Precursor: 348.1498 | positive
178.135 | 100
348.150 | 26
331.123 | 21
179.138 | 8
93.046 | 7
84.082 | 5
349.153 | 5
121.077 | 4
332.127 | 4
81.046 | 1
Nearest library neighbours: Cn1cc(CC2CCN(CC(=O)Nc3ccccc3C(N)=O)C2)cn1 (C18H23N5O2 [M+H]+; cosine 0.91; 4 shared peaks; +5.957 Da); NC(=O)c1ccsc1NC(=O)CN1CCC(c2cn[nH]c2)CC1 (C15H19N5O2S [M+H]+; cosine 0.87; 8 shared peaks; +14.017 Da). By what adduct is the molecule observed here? [M+H]+. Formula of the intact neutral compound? C16H21N5O2S. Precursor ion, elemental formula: C16H22N5O2S+. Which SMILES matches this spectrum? CC(C(=O)Nc1sccc1C(N)=O)N1CCC(c2cn[nH]c2)CC1. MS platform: Bruker timsTOF Pro 2. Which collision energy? 20/40/60 eV combined. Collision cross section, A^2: 188.4.
